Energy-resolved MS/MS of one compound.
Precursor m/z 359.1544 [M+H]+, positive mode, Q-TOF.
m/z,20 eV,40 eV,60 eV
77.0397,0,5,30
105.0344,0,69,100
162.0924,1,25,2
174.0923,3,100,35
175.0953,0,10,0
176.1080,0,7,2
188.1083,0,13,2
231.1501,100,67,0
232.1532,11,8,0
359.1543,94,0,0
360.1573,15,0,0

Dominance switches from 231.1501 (C14H19N2O+) to 105.0344 (C7H5O+) across the collision energy range.
Product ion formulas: 231.1501 C14H19N2O+; 188.1083 C12H14NO+; 174.0923 C11H12NO+; 162.0924 C10H12NO+; 105.0344 C7H5O+; 77.0397 C6H5+. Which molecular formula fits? C18H22N4O2S. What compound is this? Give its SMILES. CC(C(=O)Nc1nccs1)N1CCCN(C(=O)c2ccccc2)CC1.
